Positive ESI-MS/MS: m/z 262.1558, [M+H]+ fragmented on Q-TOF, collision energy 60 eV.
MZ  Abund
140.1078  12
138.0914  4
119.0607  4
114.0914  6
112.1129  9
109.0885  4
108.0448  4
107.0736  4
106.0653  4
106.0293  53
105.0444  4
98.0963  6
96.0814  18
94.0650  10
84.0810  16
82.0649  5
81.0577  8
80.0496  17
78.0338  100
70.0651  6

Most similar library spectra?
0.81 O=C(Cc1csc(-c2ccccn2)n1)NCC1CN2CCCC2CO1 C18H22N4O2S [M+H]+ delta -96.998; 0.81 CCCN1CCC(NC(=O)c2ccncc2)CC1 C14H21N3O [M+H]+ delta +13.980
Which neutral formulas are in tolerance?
C14H19N3O2 (+3.1 ppm), C12H24NO3P (-3.3 ppm), C13H24ClNO2 (-4.0 ppm), C9H20ClN7 (+6.3 ppm), C11H23N3O2S (-9.9 ppm); 9 CHNOPSFCl formulas within 10 ppm
Suggest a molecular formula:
C14H19N3O2
Structure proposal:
O=C(NCC1CN2CCCC2CO1)c1ccncc1
